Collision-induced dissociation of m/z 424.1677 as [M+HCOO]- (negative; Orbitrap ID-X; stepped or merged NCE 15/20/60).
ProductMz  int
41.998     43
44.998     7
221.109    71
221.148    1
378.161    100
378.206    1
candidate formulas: C22H22FN3O2 (-0.3 ppm), C14H24ClF2N7O (-1.0 ppm), C17H25N5O3S (+4.4 ppm); 36 CHNOPSFCl formulas within 5 ppm
formula: C22H22FN3O2
fragments: 378.161 C22H21FN3O2-; 41.998 CNO-
neutral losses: CH2O2 (formic acid from the adduct) to 378.161
diagnostic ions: 41.998 = cyanate
groups: urea; benzene ring; pyridine; piperidine; aryl fluoride
smiles: O=C(NCc1c[nH]c(=O)c2ccccc12)N1CCCCC1c1ccc(F)cc1
